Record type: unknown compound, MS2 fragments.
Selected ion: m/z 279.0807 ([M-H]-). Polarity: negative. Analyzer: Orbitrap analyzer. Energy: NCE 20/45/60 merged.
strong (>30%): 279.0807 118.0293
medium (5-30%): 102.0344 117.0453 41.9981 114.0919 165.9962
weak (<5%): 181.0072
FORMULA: C13H16N2O3S
SMILES: CC(C)CCC(=O)NS(=O)(=O)c1cccc(C#N)c1
